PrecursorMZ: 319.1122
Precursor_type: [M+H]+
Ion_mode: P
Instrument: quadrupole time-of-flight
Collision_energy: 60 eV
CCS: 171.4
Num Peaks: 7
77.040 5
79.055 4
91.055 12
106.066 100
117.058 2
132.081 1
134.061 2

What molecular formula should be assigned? C16H18N2O3S
Which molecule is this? (2S)-2-amino-N-{2-[(benzenesulfonyl)methyl]phenyl}propanamide
Connectivity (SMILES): c1ccccc1S(=O)(=O)Cc1ccccc1NC(=O)C(C)N
